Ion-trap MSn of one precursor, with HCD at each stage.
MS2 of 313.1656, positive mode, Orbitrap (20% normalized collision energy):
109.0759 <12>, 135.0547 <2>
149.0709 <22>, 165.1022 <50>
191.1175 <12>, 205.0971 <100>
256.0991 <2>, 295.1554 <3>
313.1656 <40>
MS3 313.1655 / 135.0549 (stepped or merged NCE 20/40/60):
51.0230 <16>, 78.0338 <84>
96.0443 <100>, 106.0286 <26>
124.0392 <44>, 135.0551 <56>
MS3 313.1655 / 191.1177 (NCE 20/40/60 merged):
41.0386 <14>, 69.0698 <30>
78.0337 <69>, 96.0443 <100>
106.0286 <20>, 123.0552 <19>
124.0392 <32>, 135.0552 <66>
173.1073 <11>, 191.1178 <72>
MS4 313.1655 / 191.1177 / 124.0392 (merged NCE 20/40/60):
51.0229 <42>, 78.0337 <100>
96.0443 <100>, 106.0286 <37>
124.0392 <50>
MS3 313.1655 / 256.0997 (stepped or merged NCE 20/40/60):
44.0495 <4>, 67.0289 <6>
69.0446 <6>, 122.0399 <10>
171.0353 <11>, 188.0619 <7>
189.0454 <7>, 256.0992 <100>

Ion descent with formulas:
C17H21N4O2+, minus C10H14N2O gives C7H7N2O+
C17H21N4O2+, minus C6H6N2O gives C11H15N2O+
Adduct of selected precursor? [M+H]+. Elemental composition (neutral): C17H20N4O2. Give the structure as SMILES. n1cc(OC)cc2c1N(C(=O)C1CC1c1ccnn1C)CCC2.
